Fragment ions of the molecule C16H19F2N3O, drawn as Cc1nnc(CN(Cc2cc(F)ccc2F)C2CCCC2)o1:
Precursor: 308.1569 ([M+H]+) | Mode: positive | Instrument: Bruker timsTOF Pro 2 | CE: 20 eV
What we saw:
[156.0624, 69] [C8H8F2N+]|[224.1250, 999] [C13H16F2N+]
